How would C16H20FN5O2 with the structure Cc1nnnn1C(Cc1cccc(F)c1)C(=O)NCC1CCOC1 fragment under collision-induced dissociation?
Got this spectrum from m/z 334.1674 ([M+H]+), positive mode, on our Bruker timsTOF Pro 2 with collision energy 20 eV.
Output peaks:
peak(306.1619, 100); peak(197.1166, 53); peak(222.1046, 50); peak(278.1664, 50); peak(138.0720, 27); peak(250.1241, 15); peak(177.0825, 14); peak(83.0496, 13); peak(334.1685, 11); peak(196.1089, 6); peak(136.0564, 5); peak(149.0409, 4); peak(156.0895, 4); peak(179.0994, 3); peak(150.0705, 3); peak(85.0646, 2)
